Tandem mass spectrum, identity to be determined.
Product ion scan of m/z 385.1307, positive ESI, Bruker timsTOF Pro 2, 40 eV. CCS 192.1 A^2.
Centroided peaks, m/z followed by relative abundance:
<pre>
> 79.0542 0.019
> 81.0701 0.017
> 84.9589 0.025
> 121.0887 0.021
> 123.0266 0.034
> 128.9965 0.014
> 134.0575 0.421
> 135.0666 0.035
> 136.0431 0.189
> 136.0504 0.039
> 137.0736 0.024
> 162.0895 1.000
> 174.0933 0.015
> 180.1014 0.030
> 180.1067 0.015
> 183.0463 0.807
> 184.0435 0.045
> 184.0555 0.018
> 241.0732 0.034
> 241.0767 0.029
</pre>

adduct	[M+Na]+
formula	C17H22N4O3S
smiles	CS(=O)(=O)C1CCCCC1NC(=O)Cn1cc(-c2ccccc2)nn1
name	N-[(1R,2R)-2-methanesulfonylcyclohexyl]-2-(4-phenyl-1H-1,2,3-triazol-1-yl)acetamide
